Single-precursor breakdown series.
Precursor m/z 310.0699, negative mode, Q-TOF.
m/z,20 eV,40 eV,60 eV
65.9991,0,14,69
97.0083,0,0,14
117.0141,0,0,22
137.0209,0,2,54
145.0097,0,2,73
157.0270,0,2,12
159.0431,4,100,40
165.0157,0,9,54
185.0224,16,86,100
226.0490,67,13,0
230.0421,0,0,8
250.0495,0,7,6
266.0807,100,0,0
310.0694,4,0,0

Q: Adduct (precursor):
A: [M-H]-
Q: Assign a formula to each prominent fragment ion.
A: 266.0807 C14H11F3NO-, 226.0490 C11H7F3NO-, 97.0083 C8H-
Q: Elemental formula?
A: C15H12F3NO3
Q: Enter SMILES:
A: O=C(O)C1(C(=O)NCC#Cc2ccc(C(F)(F)F)cc2)CC1
